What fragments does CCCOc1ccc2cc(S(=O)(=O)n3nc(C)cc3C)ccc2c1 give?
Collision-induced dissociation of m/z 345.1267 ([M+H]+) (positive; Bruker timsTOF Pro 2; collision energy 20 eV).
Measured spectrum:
Tall [30-100%]: 185.0967 [C13H13O+] / 201.0917 / 249.0584 [C13H13O3S+]
Medium [5-30%]: 159.0446 / 345.1272 [C18H21N2O3S+]
Short [0-5%]: 143.0496 [C10H7O+] / 251.0567
